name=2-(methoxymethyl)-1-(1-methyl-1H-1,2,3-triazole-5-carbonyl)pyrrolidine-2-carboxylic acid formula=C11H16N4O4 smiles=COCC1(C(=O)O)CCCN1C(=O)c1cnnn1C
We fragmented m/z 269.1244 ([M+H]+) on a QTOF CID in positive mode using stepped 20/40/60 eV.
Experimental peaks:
269.125:999 114.092:241 82.066:156 193.109:139 84.056:127 163.087:49 241.130:39 225.135:25
